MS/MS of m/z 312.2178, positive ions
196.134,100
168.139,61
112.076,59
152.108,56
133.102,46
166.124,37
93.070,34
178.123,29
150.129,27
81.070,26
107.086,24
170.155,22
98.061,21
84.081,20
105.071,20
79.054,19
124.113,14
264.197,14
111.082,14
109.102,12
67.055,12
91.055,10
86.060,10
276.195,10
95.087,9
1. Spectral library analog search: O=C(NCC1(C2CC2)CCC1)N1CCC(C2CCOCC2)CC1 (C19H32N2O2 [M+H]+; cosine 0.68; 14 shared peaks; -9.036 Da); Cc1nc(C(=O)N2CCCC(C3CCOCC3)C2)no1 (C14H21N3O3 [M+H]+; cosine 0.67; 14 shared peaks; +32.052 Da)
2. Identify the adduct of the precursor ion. [M+H]+
3. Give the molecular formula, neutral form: C17H29NO4
4. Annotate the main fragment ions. 196.134 C11H18NO2+; 178.123 C11H16NO+; 168.139 C10H18NO+; 166.124 C10H16NO+; 152.108 C9H14NO+; 133.102 C10H13+; 112.076 C6H10NO+; 93.070 C7H9+
5. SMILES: O=C(CC1(O)CCOCC1)N1CCCC(C2CCOCC2)C1
6. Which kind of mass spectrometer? Bruker timsTOF Pro 2
7. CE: 40 eV
8. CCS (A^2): 178.5
